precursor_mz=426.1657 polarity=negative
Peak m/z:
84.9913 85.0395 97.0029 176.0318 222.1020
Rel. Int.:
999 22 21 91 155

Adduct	[M-H]-
Formula	C20H24F3N3O4
Rdbe	9
Smiles	O=C(NCC1CCC2(CCC2)O1)NC1CCN(c2cccc(OC(F)(F)F)c2)C1=O
Instrument	Bruker timsTOF Pro 2
Collision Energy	60 eV
Ccs	203.6
